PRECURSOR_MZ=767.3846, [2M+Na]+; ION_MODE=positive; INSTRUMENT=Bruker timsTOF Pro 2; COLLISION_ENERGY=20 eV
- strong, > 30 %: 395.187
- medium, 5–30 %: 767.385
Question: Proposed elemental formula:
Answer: C17H26F2N4O3
